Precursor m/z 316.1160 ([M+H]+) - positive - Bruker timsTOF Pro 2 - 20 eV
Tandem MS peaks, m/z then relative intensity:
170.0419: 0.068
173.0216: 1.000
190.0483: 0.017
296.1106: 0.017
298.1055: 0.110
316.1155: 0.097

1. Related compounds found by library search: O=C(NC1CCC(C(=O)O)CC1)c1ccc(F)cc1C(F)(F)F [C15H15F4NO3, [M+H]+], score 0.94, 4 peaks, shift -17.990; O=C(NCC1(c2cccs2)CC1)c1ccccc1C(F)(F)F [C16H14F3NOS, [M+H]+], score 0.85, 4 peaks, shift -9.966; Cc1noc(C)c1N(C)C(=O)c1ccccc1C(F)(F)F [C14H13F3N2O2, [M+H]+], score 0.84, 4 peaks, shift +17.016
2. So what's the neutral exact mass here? 315.1082
3. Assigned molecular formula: C15H16F3NO3
4. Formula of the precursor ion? C15H17F3NO3+
5. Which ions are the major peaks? 298.1055 C15H15F3NO2+; 173.0216 C8H4F3O+
6. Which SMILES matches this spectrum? O=C(NC1CCC(C(=O)O)CC1)c1ccccc1C(F)(F)F
7. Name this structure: 4-[2-(trifluoromethyl)benzamido]cyclohexane-1-carboxylic acid
